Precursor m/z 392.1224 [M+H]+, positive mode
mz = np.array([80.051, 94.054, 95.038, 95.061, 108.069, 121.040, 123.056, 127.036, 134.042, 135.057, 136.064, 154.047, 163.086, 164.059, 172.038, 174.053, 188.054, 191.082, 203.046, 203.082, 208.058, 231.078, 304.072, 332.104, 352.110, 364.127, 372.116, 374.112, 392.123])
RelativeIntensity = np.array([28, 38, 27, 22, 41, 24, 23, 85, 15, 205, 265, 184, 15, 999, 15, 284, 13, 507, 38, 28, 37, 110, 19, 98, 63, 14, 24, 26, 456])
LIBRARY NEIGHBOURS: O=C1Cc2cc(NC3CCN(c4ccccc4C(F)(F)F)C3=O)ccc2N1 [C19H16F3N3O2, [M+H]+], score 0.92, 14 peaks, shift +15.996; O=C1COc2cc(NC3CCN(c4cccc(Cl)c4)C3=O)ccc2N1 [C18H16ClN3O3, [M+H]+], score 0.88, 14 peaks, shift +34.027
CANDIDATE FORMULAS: C19H16F3N3O3 (+1.9 ppm), C17H27ClNO3PS (+3.4 ppm), C14H14F5N7O (-7.4 ppm), C10H20ClF2N7O5 (-8.0 ppm); 144 CHNOPSFCl formulas within 10 ppm
FORMULA: C19H16F3N3O3
FRAGMENTS: 352.110 C19H15FN3O3+; 332.104 C19H14N3O3+; 231.078 C12H11N2O3+; 203.046 C10H7N2O3+; 174.053 C8H7F3N+
GROUPS: lactam, aniline nitrogen, benzene ring, trifluoromethyl
SMILES: O=C1COc2cc(NC3CCN(c4ccccc4C(F)(F)F)C3=O)ccc2N1
INSTRUMENT: Bruker timsTOF Pro 2
COLLISION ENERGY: 20/40/60 eV combined
CCS: 190.0
